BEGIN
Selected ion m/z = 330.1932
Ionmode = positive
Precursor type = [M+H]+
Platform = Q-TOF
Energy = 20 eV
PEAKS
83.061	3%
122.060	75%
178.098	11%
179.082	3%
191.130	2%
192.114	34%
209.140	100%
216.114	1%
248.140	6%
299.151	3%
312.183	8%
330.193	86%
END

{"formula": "C17H23N5O2", "smiles": "CCc1[nH]ccc1C(=O)NC1CCC(=O)N(C)C1c1nccn1C", "name": "2-ethyl-N-[(2R,3R)-1-methyl-2-(1-methyl-1H-imidazol-2-yl)-6-oxopiperidin-3-yl]-1H-pyrrole-3-carboxamide"}
